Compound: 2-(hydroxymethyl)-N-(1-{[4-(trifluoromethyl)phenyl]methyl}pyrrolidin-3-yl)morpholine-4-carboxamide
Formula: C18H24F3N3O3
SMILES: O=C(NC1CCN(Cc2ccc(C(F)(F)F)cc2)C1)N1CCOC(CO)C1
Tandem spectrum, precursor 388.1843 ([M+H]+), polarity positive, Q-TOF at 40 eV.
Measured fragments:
70.029 3
88.039 2
100.076 3
111.056 6
118.087 13
144.066 6
159.042 88
213.124 3
226.084 4
228.100 12
243.074 12
271.106 100
388.186 3
